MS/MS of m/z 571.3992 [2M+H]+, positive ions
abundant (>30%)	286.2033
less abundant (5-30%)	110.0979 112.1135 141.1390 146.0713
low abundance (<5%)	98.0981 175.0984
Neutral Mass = 285.1953
Formula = C16H23N5
Precursor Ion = C32H47N10+
Fragments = 286.2033 C16H24N5+; 175.0984 C9H11N4+; 146.0713 C8H8N3+; 141.1390 C8H17N2+; 112.1135 C7H14N+; 110.0979 C7H12N+; 98.0981 C6H12N+
Smiles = CC1CCNCCC1NCc1nncn1-c1ccccc1
Name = 5-methyl-N-[(4-phenyl-4H-1,2,4-triazol-3-yl)methyl]azepan-4-amine
Instrument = Bruker timsTOF Pro 2
Collision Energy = 20/40/60 eV combined
Ccs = 242.8
